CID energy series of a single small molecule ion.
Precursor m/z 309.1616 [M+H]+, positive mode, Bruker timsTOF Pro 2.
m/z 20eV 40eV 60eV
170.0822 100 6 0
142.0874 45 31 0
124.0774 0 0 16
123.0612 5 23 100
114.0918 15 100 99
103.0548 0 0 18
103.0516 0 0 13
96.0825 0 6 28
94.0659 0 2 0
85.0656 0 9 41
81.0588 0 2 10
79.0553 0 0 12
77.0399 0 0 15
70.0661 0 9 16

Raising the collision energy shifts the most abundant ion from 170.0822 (C8H12NO3+) to 123.0612 (C8H8F+).
{"fragments": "170.0822 C8H12NO3+; 142.0874 C7H12NO2+; 123.0612 C8H8F+; 114.0918 C6H12NO+; 103.0548 C8H7+; 103.0516 C3H7N2O2+; 96.0825 C6H10N+; 85.0656 C5H9O+", "formula": "C16H21FN2O3", "smiles": "Cc1cc(CNC(=O)CN2CCCCC(O)C2=O)ccc1F"}
